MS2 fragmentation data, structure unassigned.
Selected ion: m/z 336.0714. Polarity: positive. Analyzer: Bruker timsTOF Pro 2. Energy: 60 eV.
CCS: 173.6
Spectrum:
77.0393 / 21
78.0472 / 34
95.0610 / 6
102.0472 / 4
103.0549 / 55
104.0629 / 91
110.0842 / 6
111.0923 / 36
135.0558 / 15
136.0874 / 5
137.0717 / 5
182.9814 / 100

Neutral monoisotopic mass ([M+H]+): 336.0714 - 1.0073 = 335.0641 Da
Allowing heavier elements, C15H18BrN3O fits at +2.4 ppm (RDBE 8).
Explaining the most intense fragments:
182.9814 C8H8Br+, loss of C7H11N3O
135.0558 C7H7N2O+, loss of C8H12BrN
111.0923 C6H11N2+, loss of C9H8BrNO
110.0842 C6H10N2+, loss of C9H9BrNO
104.0629 C8H8+, loss of C7H11BrN3O
103.0549 C8H7+, loss of C7H12BrN3O
77.0393 C6H5+, loss of C9H14BrN3O; phenyl
Annotated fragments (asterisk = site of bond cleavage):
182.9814 *Cc1cccc(C)c1Br
135.0558 *C(=O)c1c(C)nn(C)c1C
111.0923 *c1c(C)nn(C)c1C
110.0842 *c1c(C)nn(C)c1C
So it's Cc1cccc(CNC(=O)c2c(C)nn(C)c2C)c1Br, which fits C15H18BrN3O.
